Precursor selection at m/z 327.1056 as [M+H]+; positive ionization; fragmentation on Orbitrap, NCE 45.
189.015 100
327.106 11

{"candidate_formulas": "C14H13F3N4O2 (-2.3 ppm), C9H19N4O7P (-2.5 ppm), C8H18ClF3N4O4 (+4.5 ppm); 32 CHNOPSFCl formulas within 5 ppm", "formula": "C14H13F3N4O2", "smiles": "Cc1nnc2n1CCN(C(=O)c1ccc(OC(F)(F)F)cc1)C2", "name": "3-METHYL-7-[4-(TRIFLUOROMETHOXY)BENZOYL]-5H,6H,7H,8H-[1,2,4]TRIAZOLO[4,3-A]PYRAZINE"}
